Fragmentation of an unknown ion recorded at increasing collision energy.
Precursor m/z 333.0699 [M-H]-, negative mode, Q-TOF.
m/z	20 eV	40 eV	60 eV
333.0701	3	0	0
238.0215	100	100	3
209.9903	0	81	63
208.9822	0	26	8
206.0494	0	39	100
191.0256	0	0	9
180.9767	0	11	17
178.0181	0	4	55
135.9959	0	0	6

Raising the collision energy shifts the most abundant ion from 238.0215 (C10H9ClN3S-) to 206.0494 (C10H9ClN3-).
1. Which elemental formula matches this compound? C14H15ClN6S
2. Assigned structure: c1c(Cl)cccc1-c1nnc(SCCc2c[nH]nn2)n1CC
3. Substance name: 3-(3-chlorophenyl)-4-ethyl-5-{[2-(1H-1,2,3-triazol-4-yl)ethyl]sulfanyl}-4H-1,2,4-triazole
